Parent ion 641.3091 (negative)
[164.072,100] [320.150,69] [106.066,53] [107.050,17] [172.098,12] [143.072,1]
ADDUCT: [2M-H]-
FORMULA: C17H23NO5
PRECURSOR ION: C34H45N2O10-
GROUPS: carboxylic acid; amide; benzene ring
SMILES: Cc1ccccc1OCC(=O)NCC(C(=O)O)C1CCOCC1
INSTRUMENT: Bruker timsTOF Pro 2
COLLISION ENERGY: 60 eV
CCS: 247.9
